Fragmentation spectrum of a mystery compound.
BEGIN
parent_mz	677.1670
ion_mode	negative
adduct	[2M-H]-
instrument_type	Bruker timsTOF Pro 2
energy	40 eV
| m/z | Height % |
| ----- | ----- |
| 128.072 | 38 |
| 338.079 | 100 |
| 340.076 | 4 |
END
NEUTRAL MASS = 339.0874
FRAGMENTS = 338.079 C16H17ClNO5-, 128.072 C6H10NO2-
FORMULA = C16H18ClNO5
SMILES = CC1(C(=O)O)CCN(C(=O)Cc2cc(Cl)c3c(c2)OCCO3)C1
